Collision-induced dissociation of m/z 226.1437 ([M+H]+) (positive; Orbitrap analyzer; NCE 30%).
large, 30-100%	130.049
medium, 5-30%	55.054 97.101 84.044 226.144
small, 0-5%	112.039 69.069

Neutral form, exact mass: 225.1365
Assign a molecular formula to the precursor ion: C12H20NO3+
Peak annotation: 130.049 C5H8NO3+, 97.101 C7H13+, 55.054 C4H7+
Label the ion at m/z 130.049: C5H8NO3+
Seeing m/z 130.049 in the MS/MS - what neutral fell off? C7H12
MolecularFormula: C12H19NO3
Degrees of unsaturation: 4
Anyone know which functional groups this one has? carboxylic acid, lactam
Structure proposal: CC1CCC(N2CC(C(=O)O)CC2=O)CC1
